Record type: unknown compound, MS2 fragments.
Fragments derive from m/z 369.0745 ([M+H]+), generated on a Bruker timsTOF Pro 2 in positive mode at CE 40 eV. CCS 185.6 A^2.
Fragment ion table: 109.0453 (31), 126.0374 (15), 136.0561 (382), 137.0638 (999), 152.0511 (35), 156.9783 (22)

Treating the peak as [M+H]+ leaves a neutral of 369.0745 - 1.0073 = 368.0672 Da.
Accurate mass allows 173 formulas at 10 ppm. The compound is C16H17FN2O3S2 (+2.1 ppm, 9 rings plus double bonds).
Fragment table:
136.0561 C8H7FN+, loss of C8H11NO3S2
109.0453 C7H6F+, loss of C9H12N2O3S2; fluorobenzyl
Structural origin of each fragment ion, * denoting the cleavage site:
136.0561 *N1CCc2cc(F)ccc21
109.0453 *Cc1cc(F)ccc1*
Taken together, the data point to CC(=O)NCCc1ccc(S(=O)(=O)N2CCc3cc(F)ccc32)s1 (C16H17FN2O3S2).
